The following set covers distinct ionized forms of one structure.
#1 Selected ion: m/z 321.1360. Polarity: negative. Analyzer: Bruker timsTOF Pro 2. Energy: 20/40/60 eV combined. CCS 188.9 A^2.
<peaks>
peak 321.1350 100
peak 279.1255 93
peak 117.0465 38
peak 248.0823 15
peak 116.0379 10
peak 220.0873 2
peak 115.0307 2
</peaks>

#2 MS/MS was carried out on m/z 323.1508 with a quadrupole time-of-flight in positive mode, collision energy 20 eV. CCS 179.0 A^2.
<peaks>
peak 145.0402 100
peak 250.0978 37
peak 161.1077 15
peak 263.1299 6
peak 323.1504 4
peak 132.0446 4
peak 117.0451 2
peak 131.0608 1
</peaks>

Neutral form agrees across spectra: 322.1433 from 321.1360 as [M-H]-, 322.1435 from 323.1508 as [M+H]+.
Question: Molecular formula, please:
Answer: C18H18N4O2
Question: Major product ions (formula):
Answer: from the [M+H]+ precursor, 263.1299 C16H15N4+; 250.0978 C15H12N3O+; 161.1077 C10H13N2+; 145.0402 C8H5N2O+; 132.0446 C8H6NO+
Question: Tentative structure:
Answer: c1ccc(NC(=O)c2ccc3[nH]cnc3c2)c(CN(C)C(C)=O)c1
